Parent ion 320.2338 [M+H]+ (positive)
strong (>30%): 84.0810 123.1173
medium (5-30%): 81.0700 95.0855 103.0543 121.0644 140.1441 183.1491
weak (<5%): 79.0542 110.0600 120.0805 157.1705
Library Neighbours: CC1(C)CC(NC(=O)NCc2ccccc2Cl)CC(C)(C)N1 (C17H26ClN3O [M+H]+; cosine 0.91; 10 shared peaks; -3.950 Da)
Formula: C18H29N3O2
Precursor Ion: C18H30N3O2+
Fragments: 123.1173 C9H15+, 121.0644 C8H9O+, 84.0810 C5H10N+
Smiles: CC1(C)CC(NC(=O)NC(CO)c2ccccc2)CC(C)(C)N1
Instrument: Bruker timsTOF Pro 2
Collision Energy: 40 eV
Ccs: 180.1
